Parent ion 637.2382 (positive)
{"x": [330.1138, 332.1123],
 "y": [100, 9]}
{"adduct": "[2M+Na]+", "formula": "C16H21NO3S", "fragments": "330.1138 C16H21NNaO3S+", "instrument": "Bruker timsTOF Pro 2", "collision_energy": "20 eV", "ccs": "253.5"}
